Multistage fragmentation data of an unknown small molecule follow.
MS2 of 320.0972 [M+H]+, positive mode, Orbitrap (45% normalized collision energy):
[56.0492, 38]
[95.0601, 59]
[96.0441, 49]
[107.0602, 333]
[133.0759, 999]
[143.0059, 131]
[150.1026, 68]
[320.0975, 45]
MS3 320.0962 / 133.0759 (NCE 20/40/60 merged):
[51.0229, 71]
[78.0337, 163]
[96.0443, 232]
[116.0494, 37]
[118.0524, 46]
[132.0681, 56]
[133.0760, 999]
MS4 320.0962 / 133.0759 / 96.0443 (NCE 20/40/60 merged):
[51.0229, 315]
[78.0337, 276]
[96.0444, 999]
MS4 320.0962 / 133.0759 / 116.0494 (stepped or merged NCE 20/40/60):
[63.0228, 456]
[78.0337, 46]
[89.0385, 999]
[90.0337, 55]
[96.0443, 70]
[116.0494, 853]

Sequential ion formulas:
C16H16ClFN3O+, minus C8H7ClFNO gives C8H9N2+, minus H3N gives C8H6N+
- Give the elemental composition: C16H15ClFN3O
- What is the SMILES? c1cc(F)c(CC(=O)NC2CN(c3ccccn3)C2)c(Cl)c1
- Identify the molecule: 2-(2-chloro-6-fluorophenyl)-N-[1-(pyridin-2-yl)azetidin-3-yl]acetamide
